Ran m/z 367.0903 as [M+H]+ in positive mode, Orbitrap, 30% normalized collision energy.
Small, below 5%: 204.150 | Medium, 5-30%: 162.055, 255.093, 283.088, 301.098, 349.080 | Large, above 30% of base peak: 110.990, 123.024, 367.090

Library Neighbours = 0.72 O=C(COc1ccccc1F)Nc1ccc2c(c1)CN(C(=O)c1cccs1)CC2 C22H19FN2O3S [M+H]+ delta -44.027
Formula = C20H15FN2O2S
Precursor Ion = C20H16FN2O2S+
Fragments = 283.088 C16H12FN2O2+; 123.024 C7H4FO+; 110.990 C5H3OS+
Rdbe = 14
Smiles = O=C(Nc1ccc2c(c1)N(C(=O)c1cccs1)CC2)c1ccc(F)cc1
